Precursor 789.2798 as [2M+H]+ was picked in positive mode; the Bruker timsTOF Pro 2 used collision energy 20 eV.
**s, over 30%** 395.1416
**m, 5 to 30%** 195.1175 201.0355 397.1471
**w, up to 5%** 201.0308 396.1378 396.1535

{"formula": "C22H22N2O3S", "groups": "amide; sulfonamide; benzene ring", "name": "4-[(2,2-diphenylpropyl)sulfamoyl]benzamide", "smiles": "CC(CNS(=O)(=O)c1ccc(C(N)=O)cc1)(c1ccccc1)c1ccccc1"}
